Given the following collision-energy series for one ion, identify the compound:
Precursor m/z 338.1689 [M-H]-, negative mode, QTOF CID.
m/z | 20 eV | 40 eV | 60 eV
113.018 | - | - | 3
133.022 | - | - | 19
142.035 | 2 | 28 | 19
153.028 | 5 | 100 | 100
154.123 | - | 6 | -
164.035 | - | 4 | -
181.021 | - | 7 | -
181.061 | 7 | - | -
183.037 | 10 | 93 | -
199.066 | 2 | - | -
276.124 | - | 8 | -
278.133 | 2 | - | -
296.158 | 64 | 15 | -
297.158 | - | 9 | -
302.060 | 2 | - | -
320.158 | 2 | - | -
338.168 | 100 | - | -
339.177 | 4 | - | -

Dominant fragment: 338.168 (C17H22F2N3O2-) at low energy, 153.028 (C7H3F2N2-) at high energy.
Suggest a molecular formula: C17H23F2N3O2
Structure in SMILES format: CC(=O)Nc1cc(F)c(F)cc1NCC(=O)NC1CCC(C)CC1
Name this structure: 2-[(2-acetamido-4,5-difluorophenyl)amino]-N-(4-methylcyclohexyl)acetamide
